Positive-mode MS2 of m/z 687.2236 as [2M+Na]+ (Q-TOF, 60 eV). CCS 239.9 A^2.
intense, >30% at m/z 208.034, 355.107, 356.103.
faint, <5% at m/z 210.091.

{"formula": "C15H19F3N2OS", "smiles": "CSc1cccc(F)c1C(=O)NC1CCN(CC(F)F)CC1", "name": "N-[1-(2,2-difluoroethyl)piperidin-4-yl]-2-fluoro-6-(methylsulfanyl)benzamide"}
